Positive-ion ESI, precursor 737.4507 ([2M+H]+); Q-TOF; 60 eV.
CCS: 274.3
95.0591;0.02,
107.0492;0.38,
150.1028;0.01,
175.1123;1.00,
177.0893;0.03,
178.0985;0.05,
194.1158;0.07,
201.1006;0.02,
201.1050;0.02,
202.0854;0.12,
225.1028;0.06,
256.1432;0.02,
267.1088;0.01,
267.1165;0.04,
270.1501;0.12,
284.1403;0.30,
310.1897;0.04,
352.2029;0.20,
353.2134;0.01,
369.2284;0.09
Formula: C21H28N4O2
Fragments: 369.2284 C21H29N4O2+; 352.2029 C21H26N3O2+; 284.1403 C16H18N3O2+; 270.1501 C17H20NO2+; 225.1028 C14H13N2O+; 202.0854 C12H12NO2+; 175.1123 C12H15O+; 107.0492 C7H7O+
Smiles: Cn1cc(C2NC(=O)CCC2NCc2cccc(OC3CCCC3)c2)cn1
Name: (5R,6S)-5-({[3-(cyclopentyloxy)phenyl]methyl}amino)-6-(1-methyl-1H-pyrazol-4-yl)piperidin-2-one
